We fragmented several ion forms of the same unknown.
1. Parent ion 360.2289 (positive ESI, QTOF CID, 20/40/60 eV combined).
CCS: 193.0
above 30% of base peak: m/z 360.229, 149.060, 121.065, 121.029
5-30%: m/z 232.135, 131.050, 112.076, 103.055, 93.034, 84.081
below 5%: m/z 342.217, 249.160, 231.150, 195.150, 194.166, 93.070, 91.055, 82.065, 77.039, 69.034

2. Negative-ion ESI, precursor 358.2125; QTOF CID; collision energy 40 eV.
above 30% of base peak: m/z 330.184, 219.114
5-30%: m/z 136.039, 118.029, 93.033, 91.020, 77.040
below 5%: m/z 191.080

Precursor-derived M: 359.2216 from 360.2289 as [M+H]+, 359.2198 from 358.2125 as [M-H]-.
Neutral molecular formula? C20H29N3O3. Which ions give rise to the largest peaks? from the [M-H]- precursor, 219.114 C12H15N2O2-, 136.039 C7H6NO2-, 118.029 C7H4NO-, 93.033 C6H5O-, 77.040 C6H5-. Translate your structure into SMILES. CCOc1ccccc1C(=O)NCC1(NC(=O)C2CCN(C)C2)CCC1. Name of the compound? N-(1-{[(2-ethoxyphenyl)formamido]methyl}cyclobutyl)-1-methylpyrrolidine-3-carboxamide.
